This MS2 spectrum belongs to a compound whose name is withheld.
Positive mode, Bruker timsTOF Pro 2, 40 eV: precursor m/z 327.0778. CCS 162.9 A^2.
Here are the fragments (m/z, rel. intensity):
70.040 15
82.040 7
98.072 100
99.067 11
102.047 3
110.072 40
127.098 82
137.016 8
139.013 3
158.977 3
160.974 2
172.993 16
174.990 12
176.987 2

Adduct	[M+H]+
Neutral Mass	326.0701
Formula	C14H16Cl2N4O
Groups	amide; benzene ring; aryl chloride
Smiles	CCn1cnnc1CNC(=O)CCc1cccc(Cl)c1Cl
